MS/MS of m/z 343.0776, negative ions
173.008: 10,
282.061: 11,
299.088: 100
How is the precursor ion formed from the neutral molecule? [M-H]-
Empirical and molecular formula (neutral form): C14H17FN2O5S
Does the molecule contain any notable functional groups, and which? carboxylic acid, amide, sulfonamide, benzene ring, aryl fluoride
2D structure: Cc1cc(S(=O)(=O)NCC2(CC(N)=O)CC2)cc(C(=O)O)c1F
Instrument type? Bruker timsTOF Pro 2
Collision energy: 20 eV
Collision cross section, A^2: 172.2
